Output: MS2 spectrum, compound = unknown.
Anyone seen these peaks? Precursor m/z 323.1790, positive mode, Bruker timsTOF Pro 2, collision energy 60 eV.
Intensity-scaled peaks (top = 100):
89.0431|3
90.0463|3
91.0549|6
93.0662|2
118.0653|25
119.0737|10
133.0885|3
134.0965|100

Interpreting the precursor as [M+H-H2O]+ gives M = 323.1790 + 17.0033, i.e. 340.1823 Da.
Of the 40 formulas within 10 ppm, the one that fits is C17H28N2O3S (+0.7 ppm, RDBE 5).
Major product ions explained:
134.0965 C9H12N+, loss of C8H15NO2S
133.0885 C9H11N+, loss of C8H16NO2S
91.0549 C7H7+, loss of C10H20N2O2S; benzyl/tropylium
Parts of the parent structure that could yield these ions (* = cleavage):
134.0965 *c1ccc(CNC(*)C)cc1
133.0885 *c1ccc(CNC(*)C)cc1
91.0549 *Cc1ccc(*)cc1
Assigned: 4-({[1-(1-hydroxycyclohexyl)ethyl]amino}methyl)-N,N-dimethylbenzene-1-sulfonamide / C17H28N2O3S / CC(NCc1ccc(S(=O)(=O)N(C)C)cc1)C1(O)CCCCC1
